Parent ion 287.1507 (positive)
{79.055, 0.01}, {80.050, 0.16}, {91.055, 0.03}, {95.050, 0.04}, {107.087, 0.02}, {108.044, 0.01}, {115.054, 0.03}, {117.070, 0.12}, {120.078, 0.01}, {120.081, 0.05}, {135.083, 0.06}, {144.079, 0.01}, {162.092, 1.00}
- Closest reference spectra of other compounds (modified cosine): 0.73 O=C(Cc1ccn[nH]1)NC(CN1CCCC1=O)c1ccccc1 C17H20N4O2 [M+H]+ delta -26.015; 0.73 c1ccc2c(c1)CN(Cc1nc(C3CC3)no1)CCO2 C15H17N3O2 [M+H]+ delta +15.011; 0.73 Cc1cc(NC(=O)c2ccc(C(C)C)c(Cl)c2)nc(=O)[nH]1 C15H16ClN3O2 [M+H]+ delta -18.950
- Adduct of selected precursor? [M+H-H2O]+
- Formula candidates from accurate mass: C15H20N4O3 (+1.5 ppm), C15H28O2S2 (+3.0 ppm), C9H21N8O2P (+4.9 ppm), C13H17FN8 (-6.7 ppm); 20 CHNOPSFCl formulas within 10 ppm
- Formula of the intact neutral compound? C15H20N4O3
- What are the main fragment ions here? 162.092 C10H12NO+; 120.081 C8H10N+; 95.050 C6H7O+; 80.050 C5H6N+
- Predicted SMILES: CC(=O)Nc1ccn(C2CCN(Cc3ccc(CO)o3)C2)n1
- Which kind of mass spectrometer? Bruker timsTOF Pro 2
- Energy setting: 40 eV
- CCS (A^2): 161.6
